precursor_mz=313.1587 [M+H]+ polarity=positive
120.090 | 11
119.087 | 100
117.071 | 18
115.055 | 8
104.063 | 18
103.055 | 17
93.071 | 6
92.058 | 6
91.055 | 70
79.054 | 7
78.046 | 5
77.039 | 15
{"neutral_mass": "312.1508", "candidate_formulas": "C15H24N2O3S (+2.1 ppm), C13H21FN6S (-5.8 ppm), C15H27ClF2S (+7.7 ppm); 35 CHNOPSFCl formulas within 10 ppm", "formula": "C15H24N2O3S", "fragments": "119.087 C9H11+; 117.071 C9H9+; 115.055 C9H7+; 104.063 C8H8+; 103.055 C8H7+; 93.071 C7H9+; 91.055 C7H7+; 77.039 C6H5+", "smiles": "Cc1cccc(CNCCS(=O)(=O)N2CCOCC2)c1C", "name": "[(2,3-dimethylphenyl)methyl][2-(morpholine-4-sulfonyl)ethyl]amine", "instrument": "Bruker timsTOF Pro 2", "collision_energy": "60 eV", "ccs": "176.4"}
